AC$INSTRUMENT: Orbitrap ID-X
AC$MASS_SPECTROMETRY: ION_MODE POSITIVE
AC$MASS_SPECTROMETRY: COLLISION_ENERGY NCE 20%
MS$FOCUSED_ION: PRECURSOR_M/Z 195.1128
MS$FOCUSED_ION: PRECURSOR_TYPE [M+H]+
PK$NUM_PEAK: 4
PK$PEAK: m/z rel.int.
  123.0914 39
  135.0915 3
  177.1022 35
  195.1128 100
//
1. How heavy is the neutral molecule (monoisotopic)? 194.1055
2. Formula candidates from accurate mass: C10H14N2O2 (0.0 ppm), C5H15ClN6 (+4.4 ppm)
3. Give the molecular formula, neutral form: C10H14N2O2
4. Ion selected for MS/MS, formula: C10H15N2O2+
5. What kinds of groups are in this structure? carboxylic acid, pyrazole
6. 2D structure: O=C(O)CCn1ncc2c1CCCC2
